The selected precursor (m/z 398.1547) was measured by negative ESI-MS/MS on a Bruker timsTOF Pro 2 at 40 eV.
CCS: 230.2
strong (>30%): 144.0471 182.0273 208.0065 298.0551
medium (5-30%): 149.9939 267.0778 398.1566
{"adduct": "[M-H]-", "neutral_mass": "399.1617", "precursor_ion": "C21H24N3O3S-", "fragments": "298.0551 C16H12NO3S-; 208.0065 C9H6NO3S-; 182.0273 C8H8NO2S-; 144.0471 C9H6NO-", "formula": "C21H25N3O3S", "rdbe": "11", "groups": "amide; sulfone; tertiary amine; benzene ring; piperazine", "smiles": "C(C(=O)Nc1ccc2c(c1)S(=O)(=O)CC2)(c1ccccc1)N1CCN(C)CC1"}
